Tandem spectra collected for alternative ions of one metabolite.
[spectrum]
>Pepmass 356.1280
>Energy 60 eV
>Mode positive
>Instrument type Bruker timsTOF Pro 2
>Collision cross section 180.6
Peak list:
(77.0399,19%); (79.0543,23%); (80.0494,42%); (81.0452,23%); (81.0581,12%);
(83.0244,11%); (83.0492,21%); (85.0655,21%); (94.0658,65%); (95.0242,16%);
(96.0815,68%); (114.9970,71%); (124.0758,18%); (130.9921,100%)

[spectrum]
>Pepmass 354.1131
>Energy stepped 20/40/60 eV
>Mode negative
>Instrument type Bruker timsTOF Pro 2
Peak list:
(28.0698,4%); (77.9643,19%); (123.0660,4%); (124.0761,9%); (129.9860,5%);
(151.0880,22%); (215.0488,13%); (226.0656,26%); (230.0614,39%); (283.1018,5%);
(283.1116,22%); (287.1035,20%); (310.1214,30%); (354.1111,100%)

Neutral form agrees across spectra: 355.1207 from 356.1280 as [M+H]+; 355.1204 from 354.1131 as [M-H]-.
- Deduce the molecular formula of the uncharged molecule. C15H21N3O5S
- Peak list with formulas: from the [M-H]- precursor, 310.1214 C14H20N3O3S-, 230.0614 C8H12N3O3S-, 226.0656 C9H12N3O2S-, 151.0880 C8H11N2O-, 77.9643 NO2S-
- Enter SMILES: CC1C2CN(S(=O)(=O)c3cnn(C4CCOCC4)c3)C1(C(=O)O)C2
